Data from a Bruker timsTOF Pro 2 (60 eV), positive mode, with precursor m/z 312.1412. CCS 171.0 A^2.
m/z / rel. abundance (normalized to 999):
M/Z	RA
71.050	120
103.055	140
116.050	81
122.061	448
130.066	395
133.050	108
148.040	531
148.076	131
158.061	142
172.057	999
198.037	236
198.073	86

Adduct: [M+H]+
Formula: C16H19F2NO3
Smiles: O=C(CC1CCCO1)N1CCCc2cc(OC(F)F)ccc21
Name: 1-[6-(difluoromethoxy)-1,2,3,4-tetrahydroquinolin-1-yl]-2-(oxolan-2-yl)ethan-1-one
